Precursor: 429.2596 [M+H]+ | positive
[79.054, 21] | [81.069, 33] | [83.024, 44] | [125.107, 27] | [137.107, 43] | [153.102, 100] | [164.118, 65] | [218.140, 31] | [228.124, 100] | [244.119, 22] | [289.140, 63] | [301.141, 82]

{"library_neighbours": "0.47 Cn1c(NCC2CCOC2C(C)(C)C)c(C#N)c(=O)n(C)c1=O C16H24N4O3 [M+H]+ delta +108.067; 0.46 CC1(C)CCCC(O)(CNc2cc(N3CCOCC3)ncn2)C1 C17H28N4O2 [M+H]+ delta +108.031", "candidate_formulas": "C24H41ClO2S (+1.7 ppm), C20H31F3N6O (+2.8 ppm), C22H32N6O3 (-3.0 ppm); 44 CHNOPSFCl formulas within 5 ppm", "formula": "C22H32N6O3", "fragments": "301.141 C14H17N6O2+; 289.140 C13H17N6O2+; 125.107 C7H13N2+; 81.069 C6H9+; 79.054 C6H7+", "smiles": "CCc1cc(CC)n(-c2nc3c(c(=O)n(CC(=O)C(C)(C)C)c(=O)n3C)n2C(C)C)n1", "instrument": "Orbitrap ID-X", "collision_energy": "60% (normalized)"}
